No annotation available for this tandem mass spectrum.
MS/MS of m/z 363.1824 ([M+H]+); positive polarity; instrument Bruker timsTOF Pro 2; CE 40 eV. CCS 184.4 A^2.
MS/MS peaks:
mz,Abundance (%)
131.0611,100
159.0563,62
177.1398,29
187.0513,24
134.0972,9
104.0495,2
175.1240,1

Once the [M+H]+ adduct is accounted for, M = 363.1824 - 1.0073 = 362.1751 Da.
66 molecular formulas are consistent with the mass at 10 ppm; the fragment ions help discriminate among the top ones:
C18H23FN4O3 -0.8 ppm, 99%
C19H27N2O3P -2.2 ppm, 99%
C21H22N4O2 +2.3 ppm, 99%
Equal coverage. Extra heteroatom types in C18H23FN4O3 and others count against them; C21H22N4O2 stands (+2.3 ppm, RDBE 13).
How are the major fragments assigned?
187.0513 C10H7N2O2+, loss of C11H16N2
177.1398 C11H17N2+, loss of C10H6N2O2
159.0563 C9H7N2O+, loss of C12H16N2O
134.0972 C9H12N+, loss of C12H11N3O2
131.0611 C8H7N2+, loss of C13H16N2O2
Assign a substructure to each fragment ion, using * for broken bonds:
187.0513 *C(=O)Cn1c(=O)cnc2ccccc21
177.1398 *N1CCN(c2cccc(C)c2)CC1
159.0563 *Cn1c(=O)cnc2ccccc21
Assigned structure c12ccccc1n(CC(=O)N1CCN(c3cccc(C)c3)CC1)c(=O)cn2; molecular formula C21H22N4O2.
